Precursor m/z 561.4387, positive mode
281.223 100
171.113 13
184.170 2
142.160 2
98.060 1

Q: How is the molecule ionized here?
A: [2M+H]+
Q: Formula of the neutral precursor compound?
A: C16H28N2O2
Q: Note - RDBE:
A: 4
Q: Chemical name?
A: N-(4,4-dimethylcyclohexyl)-N-methyl-2-(6-oxopiperidin-2-yl)acetamide
Q: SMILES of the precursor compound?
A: CN(C(=O)CC1CCCC(=O)N1)C1CCC(C)(C)CC1
Q: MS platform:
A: Bruker timsTOF Pro 2
Q: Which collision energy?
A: 40 eV
Q: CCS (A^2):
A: 247.0
